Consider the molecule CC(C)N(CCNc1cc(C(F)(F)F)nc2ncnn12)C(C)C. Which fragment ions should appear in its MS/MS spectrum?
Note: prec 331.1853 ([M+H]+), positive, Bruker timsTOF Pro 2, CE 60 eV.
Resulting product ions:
230.0659 100
204.0504 81
203.0549 90
189.0391 7
188.0437 8
187.0236 7
184.0444 42
183.0487 41
163.0359 14
162.0285 61
161.0329 8
157.0332 7
149.0328 9
142.0219 22
120.0064 7
116.0310 8
111.0672 9
95.0359 9
90.0160 16
86.0975 9
CCS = 174.6
